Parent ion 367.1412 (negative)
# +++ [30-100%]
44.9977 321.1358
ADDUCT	[M+HCOO]-
FORMULA	C18H18N4O2
SMILES	COc1cccc(C(=O)NCc2ccnc(-c3cnn(C)c3)c2)c1
INSTRUMENT	Orbitrap ID-X
COLLISION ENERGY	NCE 15
